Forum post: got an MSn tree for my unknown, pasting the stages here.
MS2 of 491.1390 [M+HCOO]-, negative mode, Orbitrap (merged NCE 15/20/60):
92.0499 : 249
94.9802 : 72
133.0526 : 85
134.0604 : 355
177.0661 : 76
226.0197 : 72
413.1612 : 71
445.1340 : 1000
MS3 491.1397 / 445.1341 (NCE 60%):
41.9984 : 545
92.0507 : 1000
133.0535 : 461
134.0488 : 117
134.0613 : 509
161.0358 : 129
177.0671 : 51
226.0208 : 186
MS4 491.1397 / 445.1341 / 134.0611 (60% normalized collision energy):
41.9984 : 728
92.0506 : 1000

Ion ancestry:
C25H23N4O5S-, minus CH2O2 gives C24H21N4O3S-, minus C16H13N3O2S gives C8H8NO-
FORMULA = C24H22N4O3S
SMILES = c12cc(CNC(=O)c3ccc(NC(C)=O)cc3)ccc1N(CC)C(=O)c1cccnc1S2
NAME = 4-ACETAMIDO-N-[(6-ETHYL-5-OXO-5,6-DIHYDROPYRIDO[2,3-B][1,5]BENZOTHIAZEPIN-9-YL)METHYL]BENZAMIDE
